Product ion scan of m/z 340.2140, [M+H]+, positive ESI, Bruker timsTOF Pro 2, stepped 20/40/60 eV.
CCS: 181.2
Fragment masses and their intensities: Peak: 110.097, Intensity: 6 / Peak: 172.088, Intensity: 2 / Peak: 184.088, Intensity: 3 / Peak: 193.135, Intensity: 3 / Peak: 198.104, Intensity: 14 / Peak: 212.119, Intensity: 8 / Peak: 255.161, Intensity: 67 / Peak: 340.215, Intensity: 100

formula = C19H25N5O
smiles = CCN1CCC(N2CCC(c3nc(-c4ccccc4)n[nH]3)CC2)C1=O
